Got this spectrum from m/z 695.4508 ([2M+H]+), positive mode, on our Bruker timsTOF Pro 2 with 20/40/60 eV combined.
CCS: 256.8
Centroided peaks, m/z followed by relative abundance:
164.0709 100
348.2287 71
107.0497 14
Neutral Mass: 347.2209
Precursor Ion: C38H59N6O6+
Fragments: 348.2287 C19H30N3O3+, 164.0709 C9H10NO2+, 107.0497 C7H7O+
Diagnostic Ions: 107.0497 = hydroxybenzyl
Formula: C19H29N3O3
Rdbe: 7
Groups: amide, secondary amine, benzene ring, piperidine
Smiles: CC(C)C(=O)N1CCC(NCc2ccc(OCC(N)=O)cc2)C(C)C1
